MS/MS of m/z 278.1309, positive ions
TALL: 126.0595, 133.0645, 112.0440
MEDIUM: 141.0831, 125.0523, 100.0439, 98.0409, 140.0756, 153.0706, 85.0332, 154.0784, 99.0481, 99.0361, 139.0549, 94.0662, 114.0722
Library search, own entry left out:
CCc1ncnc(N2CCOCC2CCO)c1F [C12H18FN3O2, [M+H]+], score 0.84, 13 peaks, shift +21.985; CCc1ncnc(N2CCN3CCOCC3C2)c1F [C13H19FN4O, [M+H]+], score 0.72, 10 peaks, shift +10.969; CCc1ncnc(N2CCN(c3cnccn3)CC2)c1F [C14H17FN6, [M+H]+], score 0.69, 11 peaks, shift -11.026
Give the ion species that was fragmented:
[M+H]+
Formula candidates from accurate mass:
C9H19F4N3S (+0.2 ppm), C14H16FN3O2 (+3.5 ppm), C14H19N3OS (-4.5 ppm), C8H18F3N3O4 (-4.8 ppm), C9H16F5N3O (+8.2 ppm); 19 CHNOPSFCl formulas within 10 ppm
Determine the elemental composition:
C14H16FN3O2
Molecular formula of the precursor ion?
C14H17FN3O2+
Fragment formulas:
154.0784 C7H9FN3+; 126.0595 C6H7FN2+; 125.0523 C6H6FN2+; 112.0440 C5H5FN2+; 99.0361 C4H4FN2+
Total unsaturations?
8
What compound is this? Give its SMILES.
CCc1ncnc(N2CCOC(c3ccco3)C2)c1F
MS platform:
Bruker timsTOF Pro 2
CE:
60 eV
CCS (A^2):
159.6
